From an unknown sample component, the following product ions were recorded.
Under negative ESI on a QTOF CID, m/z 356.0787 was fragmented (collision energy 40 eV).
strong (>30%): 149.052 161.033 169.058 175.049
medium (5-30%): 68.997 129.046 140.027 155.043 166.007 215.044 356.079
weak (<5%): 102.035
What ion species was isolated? [M-H]-. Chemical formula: C16H15ClF3N3O. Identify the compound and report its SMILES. Cc1ccc(Cl)cc1NC(=O)Cn1nc(C(F)(F)F)c2c1CCC2.
